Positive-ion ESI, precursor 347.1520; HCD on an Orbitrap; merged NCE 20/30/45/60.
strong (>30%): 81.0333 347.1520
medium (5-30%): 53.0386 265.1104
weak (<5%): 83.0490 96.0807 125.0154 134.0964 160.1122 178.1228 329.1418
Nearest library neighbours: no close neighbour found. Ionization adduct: [M+H]+. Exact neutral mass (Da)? 346.1448. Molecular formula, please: C19H23ClN2O2. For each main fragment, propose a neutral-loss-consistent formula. 265.1104 C14H18ClN2O+; 96.0807 C6H10N+; 81.0333 C5H5O+; 53.0386 C4H5+. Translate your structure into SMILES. o1cccc1CN1CCC(CNC(=O)Cc2ccc(Cl)cc2)CC1.
